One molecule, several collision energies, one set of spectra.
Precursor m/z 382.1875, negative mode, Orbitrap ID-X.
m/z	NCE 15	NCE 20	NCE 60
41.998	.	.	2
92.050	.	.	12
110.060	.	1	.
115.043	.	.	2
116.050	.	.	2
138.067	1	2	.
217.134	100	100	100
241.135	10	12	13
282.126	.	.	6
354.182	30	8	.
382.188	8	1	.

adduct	[M-H]-
fragments	217.134 C13H17N2O-, 92.050 C6H6N-
formula	C20H25N5O3
smiles	O=C(Nc1ccc(C(=O)N2CCCCCC2)cc1)c1cn(C2CCOC2)nn1
name	N-[4-(azepane-1-carbonyl)phenyl]-1-(oxolan-3-yl)-1H-1,2,3-triazole-4-carboxamide
